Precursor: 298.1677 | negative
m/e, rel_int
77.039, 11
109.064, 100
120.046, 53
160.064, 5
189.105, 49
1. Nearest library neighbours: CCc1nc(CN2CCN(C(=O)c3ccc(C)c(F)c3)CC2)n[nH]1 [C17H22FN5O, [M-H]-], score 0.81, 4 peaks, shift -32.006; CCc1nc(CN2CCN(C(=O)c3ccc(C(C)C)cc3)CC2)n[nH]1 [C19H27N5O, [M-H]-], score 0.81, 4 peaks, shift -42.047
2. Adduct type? [M-H]-
3. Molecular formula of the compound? C16H21N5O
4. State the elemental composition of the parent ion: C16H20N5O-
5. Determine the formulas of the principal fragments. 189.105 C11H13N2O-, 120.046 C7H6NO-, 77.039 C6H5-
6. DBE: 9
7. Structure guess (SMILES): CCc1nc(CN2CCN(C(=O)c3ccccc3)CC2)n[nH]1
8. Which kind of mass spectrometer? Bruker timsTOF Pro 2
9. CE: 40 eV
10. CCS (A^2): 179.5
